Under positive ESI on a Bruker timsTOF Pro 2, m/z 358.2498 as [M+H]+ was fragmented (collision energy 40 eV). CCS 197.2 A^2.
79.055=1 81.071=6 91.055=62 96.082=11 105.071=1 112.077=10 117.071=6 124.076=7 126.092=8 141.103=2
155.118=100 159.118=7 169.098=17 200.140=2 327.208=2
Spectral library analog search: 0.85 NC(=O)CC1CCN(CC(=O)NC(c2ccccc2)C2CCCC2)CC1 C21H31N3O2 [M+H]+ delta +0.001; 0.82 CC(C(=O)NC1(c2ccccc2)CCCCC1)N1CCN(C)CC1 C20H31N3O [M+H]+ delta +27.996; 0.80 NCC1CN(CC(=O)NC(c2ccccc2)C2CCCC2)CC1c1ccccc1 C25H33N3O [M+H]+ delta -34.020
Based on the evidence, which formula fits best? C21H31N3O2
Identify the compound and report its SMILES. c1(C(NC(=O)CN2CCC(C(=O)NC)CC2)C2CCCC2)ccccc1
